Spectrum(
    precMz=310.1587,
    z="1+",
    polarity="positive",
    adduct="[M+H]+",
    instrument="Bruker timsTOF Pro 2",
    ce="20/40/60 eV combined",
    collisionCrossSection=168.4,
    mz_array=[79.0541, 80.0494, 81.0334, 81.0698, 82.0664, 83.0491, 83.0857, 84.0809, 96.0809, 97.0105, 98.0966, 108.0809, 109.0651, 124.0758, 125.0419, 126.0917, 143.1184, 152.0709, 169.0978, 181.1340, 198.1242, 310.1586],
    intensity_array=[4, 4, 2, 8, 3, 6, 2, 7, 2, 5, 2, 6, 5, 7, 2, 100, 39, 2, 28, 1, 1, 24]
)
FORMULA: C15H23N3O2S
DIAGNOSTIC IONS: 84.0809 = tetrahydropyridinium (piperidine type)
NAME: 3-(carbamoylmethyl)-N-[2-(thiophen-3-yl)propyl]piperidine-1-carboxamide
SMILES: CC(CNC(=O)N1CCCC(CC(N)=O)C1)c1ccsc1
